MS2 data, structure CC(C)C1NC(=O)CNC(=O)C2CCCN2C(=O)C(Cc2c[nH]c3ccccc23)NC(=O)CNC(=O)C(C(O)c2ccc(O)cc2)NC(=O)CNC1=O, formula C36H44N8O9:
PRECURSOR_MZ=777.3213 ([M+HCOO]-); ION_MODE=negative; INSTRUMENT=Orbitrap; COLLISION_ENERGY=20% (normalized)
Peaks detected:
Dominant [above 30% of base peak]: [121.029 [C7H5O2-] / 609.277]
Intermediate [5-30%]: [326.144 / 480.219]
